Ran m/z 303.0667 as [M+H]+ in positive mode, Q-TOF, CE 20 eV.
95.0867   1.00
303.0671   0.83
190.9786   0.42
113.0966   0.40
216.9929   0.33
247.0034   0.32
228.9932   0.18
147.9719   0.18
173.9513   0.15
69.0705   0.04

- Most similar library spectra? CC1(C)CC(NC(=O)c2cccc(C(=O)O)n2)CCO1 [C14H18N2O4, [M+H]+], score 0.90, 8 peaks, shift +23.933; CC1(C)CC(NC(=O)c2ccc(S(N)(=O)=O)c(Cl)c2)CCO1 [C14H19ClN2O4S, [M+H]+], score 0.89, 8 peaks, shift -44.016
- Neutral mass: 302.0589
- Possible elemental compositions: C7H13F3N6S2 (-0.3 ppm), C13H16Cl2N2O2 (+1.8 ppm), C11H20ClFO2S2 (+5.6 ppm), C10H20FO3PS2 (+6.2 ppm), C7H16FN4O4PS (-6.5 ppm); 66 CHNOPSFCl formulas within 10 ppm
- Formula: C13H16Cl2N2O2
- Present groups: amide, pyridine, aryl chloride
- Translate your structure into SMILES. CC1(C)CC(NC(=O)c2c(Cl)cncc2Cl)CCO1
- Exam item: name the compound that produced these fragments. 3,5-dichloro-N-(2,2-dimethyloxan-4-yl)pyridine-4-carboxamide
